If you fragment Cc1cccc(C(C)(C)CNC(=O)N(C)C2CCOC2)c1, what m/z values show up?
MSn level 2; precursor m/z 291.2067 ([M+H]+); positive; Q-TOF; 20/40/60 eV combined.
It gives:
291.2075 <100> C17H27N2O2+, 145.0976 <23> C6H13N2O2+, 128.0710 <17> C6H10NO2+, 105.0705 <37>, 103.0549 <3>, 102.0921 <44> C5H12NO+, 84.0816 <8> C5H10N+, 79.0552 <4> C6H7+, 77.0395 <5> C6H5+, 74.0609 <16> C3H8NO+, 71.0500 <3> C4H7O+
